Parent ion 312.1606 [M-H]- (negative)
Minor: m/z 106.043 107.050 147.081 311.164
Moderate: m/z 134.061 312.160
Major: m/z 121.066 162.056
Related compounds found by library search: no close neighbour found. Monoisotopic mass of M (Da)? 313.1678. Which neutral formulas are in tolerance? C19H23NO3 (+0.3 ppm), C12H29ClN3O2P (-2.3 ppm), C11H27N3O5S (+2.3 ppm), C14H26F3NOS (-2.7 ppm), C14H23F4NO2 (+4.4 ppm); 27 CHNOPSFCl formulas within 10 ppm. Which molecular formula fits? C19H23NO3. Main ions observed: 162.056 C9H8NO2-; 134.061 C8H8NO-; 121.066 C8H9O-. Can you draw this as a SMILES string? CCc1cc(O)ccc1NC(=O)CCOc1ccc(C)cc1C. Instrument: Bruker timsTOF Pro 2. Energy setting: 20/40/60 eV combined. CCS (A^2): 189.5.
